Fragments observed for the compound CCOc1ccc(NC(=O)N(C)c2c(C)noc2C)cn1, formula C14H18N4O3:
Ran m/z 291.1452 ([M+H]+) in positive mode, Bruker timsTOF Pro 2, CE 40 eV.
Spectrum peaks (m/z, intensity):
peaks = [(86.0600, 0.05), (119.0243, 0.28, "C6H3N2O+"), (137.0350, 1.00, "C6H5N2O2+"), (165.0661, 0.04, "C8H9N2O2+")]
